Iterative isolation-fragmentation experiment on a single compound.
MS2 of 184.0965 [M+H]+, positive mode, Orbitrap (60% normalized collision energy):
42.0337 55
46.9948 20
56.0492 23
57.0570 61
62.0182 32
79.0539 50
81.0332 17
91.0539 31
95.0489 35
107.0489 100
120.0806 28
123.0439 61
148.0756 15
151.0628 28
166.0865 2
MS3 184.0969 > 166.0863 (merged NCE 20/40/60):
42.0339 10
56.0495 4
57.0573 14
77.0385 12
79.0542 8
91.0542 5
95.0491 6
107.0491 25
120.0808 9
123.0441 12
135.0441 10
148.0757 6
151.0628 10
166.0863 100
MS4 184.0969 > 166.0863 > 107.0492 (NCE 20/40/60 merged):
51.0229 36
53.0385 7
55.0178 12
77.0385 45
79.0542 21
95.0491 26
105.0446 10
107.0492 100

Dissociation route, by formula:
C9H14NO3+ -(H2O)-> C9H12NO2+ -(C2H5NO)-> C7H7O+
Question: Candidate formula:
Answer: C9H13NO3
Question: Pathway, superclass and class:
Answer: Alkaloids; Tyrosine alkaloids
Question: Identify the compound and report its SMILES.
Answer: Oc1cc(C(O)CNC)ccc1O
Question: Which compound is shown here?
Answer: DL-Adrenaline
